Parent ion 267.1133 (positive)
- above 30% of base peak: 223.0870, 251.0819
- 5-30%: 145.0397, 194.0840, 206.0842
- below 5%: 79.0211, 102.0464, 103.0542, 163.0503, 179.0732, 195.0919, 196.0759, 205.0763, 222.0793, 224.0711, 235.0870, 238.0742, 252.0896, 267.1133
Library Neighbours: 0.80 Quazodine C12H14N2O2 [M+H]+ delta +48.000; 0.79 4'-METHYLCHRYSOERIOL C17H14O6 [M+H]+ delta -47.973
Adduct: [M+H]+
Candidate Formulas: C9H14N8S (-0.7 ppm), C11H17F3N2S (-1.6 ppm), C16H14N2O2 (+1.9 ppm); 11 CHNOPSFCl formulas within 5 ppm
Formula: C16H14N2O2
Fragments: 251.0819 C15H11N2O2+; 223.0870 C14H11N2O+; 206.0842 C14H10N2+; 194.0840 C13H10N2+; 145.0397 C8H5N2O+
Rdbe: 11
Class: Organoheterocyclic compounds > Diazanaphthalenes > Benzodiazines
Smiles: COc1cc2ncc(-c3ccccc3)nc2cc1OC
Instrument: Orbitrap ID-X
Collision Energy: 60% (normalized)
